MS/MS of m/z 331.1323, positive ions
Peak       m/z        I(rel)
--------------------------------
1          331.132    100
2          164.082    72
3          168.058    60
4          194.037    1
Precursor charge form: [M+H]+. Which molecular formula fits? C17H19ClN4O. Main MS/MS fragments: 168.058 C9H11ClN+; 164.082 C8H10N3O+. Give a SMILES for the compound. Cn1nc(NC(=O)N2CCc3c(Cl)cccc3C2)cc1C1CC1. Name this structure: 5-chloro-N-(5-cyclopropyl-1-methyl-1H-pyrazol-3-yl)-1,2,3,4-tetrahydroisoquinoline-2-carboxamide. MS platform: Bruker timsTOF Pro 2. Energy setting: 20 eV. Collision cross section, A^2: 184.9.
